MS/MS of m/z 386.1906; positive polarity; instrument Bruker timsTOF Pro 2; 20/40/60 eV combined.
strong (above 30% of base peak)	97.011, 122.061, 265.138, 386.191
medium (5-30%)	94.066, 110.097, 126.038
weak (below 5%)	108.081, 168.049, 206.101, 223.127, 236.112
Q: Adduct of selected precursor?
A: [M+H]+
Q: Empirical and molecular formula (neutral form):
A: C21H27N3O2S
Q: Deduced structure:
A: CC(=O)N(Cc1ccsc1)C1CC12CCN(Cc1nc(C)ccc1O)CC2
